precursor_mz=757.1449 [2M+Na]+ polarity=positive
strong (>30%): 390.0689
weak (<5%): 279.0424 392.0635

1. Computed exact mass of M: 367.0791
2. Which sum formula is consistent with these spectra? C19H14FN3O2S
3. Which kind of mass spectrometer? Bruker timsTOF Pro 2
4. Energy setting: 40 eV
5. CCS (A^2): 247.0
